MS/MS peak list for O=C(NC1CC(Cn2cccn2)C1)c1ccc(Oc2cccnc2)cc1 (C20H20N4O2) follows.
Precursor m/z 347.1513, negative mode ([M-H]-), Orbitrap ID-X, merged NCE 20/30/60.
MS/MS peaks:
S over 30%:
94.0293 [C5H4NO-]; 239.0825 [C14H11N2O2-]; 347.1515 [C20H19N4O2-]
M 5 to 30%:
67.0296 [C3H3N2-]; 170.0606 [C11H8NO-]; 212.0714 [C13H10NO2-]
W up to 5%:
311.1072
